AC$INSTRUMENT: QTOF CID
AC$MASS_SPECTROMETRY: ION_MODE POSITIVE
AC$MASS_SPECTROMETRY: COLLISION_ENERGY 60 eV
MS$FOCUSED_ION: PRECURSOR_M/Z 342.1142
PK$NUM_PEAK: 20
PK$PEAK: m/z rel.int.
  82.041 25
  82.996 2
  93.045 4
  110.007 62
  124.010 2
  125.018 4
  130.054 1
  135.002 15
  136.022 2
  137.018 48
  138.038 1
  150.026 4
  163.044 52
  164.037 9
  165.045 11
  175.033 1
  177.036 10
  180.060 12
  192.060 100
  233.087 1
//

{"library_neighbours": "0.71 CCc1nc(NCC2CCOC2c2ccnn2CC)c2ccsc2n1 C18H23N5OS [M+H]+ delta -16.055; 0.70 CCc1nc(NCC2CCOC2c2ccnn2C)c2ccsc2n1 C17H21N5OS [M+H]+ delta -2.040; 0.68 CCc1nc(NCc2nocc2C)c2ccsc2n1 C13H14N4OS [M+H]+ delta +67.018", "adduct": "[M+H]+", "candidate_formulas": "C15H15N7OS (+3.1 ppm), C7H16F5N7OS (+3.5 ppm), C14H14F3N5O2 (-8.9 ppm); 72 CHNOPSFCl formulas within 10 ppm", "formula": "C15H15N7OS", "fragments": "192.060 C9H10N3S+; 180.060 C8H10N3S+; 150.026 C7H6N2S+; 137.018 C6H5N2S+; 135.002 C6H3N2S+", "groups": "thiophene, pyrimidine", "smiles": "n12cc[nH]c(=O)c1nnc2CCNc1nc(CC)nc2sccc12"}
